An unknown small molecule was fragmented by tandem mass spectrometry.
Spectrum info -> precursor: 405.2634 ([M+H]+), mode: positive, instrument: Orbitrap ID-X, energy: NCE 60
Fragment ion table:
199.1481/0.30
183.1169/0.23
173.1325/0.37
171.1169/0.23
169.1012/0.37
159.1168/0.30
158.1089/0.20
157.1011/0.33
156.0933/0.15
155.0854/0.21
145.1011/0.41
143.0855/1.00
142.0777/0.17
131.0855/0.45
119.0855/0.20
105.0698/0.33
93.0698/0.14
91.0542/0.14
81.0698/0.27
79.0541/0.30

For [M+H]+ the neutral molecule weighs 405.2634 - 1.0073 = 404.2561.
Mass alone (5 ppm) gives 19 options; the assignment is C24H36O5, error -0.4 ppm, RDBE 7.
Observed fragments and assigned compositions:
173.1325 C13H17+, loss of C11H20O5
169.1012 C13H13+, loss of C11H24O5
157.1011 C12H13+, loss of C12H24O5
145.1011 C11H13+, loss of C13H24O5
143.0855 C11H11+, loss of C13H26O5
131.0855 C10H11+, loss of C14H26O5
105.0698 C8H9+, loss of C16H28O5
Identify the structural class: Organoheterocyclic compounds > Lactones > Delta valerolactones
Which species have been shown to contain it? Aspergillus terreus, Monascus ruber, Monascus purpureus and 2 more
The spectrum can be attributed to lovastatin, C24H36O5, C1(OC(=O)C(C)CC)CC(C)C=C2C=CC(C)C(CCC3CC(O)CC(=O)O3)C21.
